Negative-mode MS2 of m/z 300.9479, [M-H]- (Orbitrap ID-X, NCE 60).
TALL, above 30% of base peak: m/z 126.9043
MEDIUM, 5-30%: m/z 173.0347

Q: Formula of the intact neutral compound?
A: C9H7IN2O2
Q: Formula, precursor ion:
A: C9H6IN2O2-
Q: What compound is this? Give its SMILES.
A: COC(=O)c1ccc2c(I)[nH]nc2c1
